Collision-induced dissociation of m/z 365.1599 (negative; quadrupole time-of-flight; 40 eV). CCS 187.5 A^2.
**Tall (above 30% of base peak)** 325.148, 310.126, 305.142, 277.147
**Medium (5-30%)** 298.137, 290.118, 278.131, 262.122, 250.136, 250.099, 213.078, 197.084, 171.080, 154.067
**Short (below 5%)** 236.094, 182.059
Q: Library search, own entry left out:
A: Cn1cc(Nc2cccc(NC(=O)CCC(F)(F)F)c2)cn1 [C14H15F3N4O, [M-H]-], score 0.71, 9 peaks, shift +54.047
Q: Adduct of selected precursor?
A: [M-H]-
Q: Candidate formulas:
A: C18H21F3N4O (+1.2 ppm), C19H30Cl2F2 (-5.7 ppm), C18H26F4OS (+8.5 ppm); 67 CHNOPSFCl formulas within 10 ppm
Q: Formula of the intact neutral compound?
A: C18H21F3N4O
Q: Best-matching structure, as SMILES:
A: Cn1cc(Nc2cccc(NC(=O)C3CCCCC3C(F)(F)F)c2)cn1
